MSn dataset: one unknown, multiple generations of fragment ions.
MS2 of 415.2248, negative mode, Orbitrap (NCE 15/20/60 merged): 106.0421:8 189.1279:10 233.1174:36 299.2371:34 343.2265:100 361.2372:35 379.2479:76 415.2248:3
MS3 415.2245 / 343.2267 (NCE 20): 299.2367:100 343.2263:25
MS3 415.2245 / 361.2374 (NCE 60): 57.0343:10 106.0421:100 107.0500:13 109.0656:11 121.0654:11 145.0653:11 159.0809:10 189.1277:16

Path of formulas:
C22H36ClO5-, minus ClH5O2 gives C22H31O3-
C22H36ClO5-, minus ClH3O gives C22H33O4-
Q: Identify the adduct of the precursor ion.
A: [M+Cl]-
Q: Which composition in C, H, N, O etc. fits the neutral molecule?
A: C22H36O5
Q: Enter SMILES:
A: CC(CCCC)CC(O)C=CC1C(O)CC(=O)C1CCCCC=CC(=O)O
Q: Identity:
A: Limaprost
